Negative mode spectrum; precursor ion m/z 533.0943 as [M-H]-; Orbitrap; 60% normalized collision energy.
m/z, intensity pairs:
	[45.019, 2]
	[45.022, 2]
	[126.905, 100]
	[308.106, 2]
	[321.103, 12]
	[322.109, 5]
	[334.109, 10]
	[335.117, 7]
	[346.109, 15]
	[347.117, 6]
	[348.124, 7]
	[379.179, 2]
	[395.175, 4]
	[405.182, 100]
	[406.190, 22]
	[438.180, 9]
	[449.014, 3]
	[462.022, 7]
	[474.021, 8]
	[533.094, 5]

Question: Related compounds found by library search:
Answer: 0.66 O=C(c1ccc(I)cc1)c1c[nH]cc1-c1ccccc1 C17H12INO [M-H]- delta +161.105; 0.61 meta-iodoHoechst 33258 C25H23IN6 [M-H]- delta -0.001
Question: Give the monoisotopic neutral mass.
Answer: 534.1029
Question: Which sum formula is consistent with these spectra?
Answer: C25H23IN6
Question: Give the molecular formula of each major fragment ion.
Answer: 406.190 C25H22N6-; 405.182 C25H21N6-; 126.905 I-
Question: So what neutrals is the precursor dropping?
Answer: I (an iodine radical) to 406.190; HI (hydrogen iodide) to 405.182
Question: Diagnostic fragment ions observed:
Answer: 126.905 = iodide
Question: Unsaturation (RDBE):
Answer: 17
Question: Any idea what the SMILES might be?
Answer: CN1CCN(c2ccc3nc(-c4ccc5nc(-c6ccccc6I)[nH]c5c4)[nH]c3c2)CC1
Question: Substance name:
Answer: ortho-iodoHoechst 33258
